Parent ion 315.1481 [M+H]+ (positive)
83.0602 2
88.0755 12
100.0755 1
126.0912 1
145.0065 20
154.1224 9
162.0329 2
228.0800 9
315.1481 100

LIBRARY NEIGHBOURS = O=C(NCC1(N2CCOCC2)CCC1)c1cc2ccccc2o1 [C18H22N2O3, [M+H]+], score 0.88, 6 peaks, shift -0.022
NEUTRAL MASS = 314.1413
CANDIDATE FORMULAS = C13H22N4O3S (-1.4 ppm), C14H15FN8 (+1.4 ppm), C13H19F5N2O (-3.0 ppm); 18 CHNOPSFCl formulas within 5 ppm
FORMULA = C13H22N4O3S
PRECURSOR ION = C13H23N4O3S+
SMILES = Cn1cc(S(=O)(=O)NCC2(N3CCOCC3)CCC2)cn1
INSTRUMENT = Orbitrap ID-X
COLLISION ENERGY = 20% (normalized)
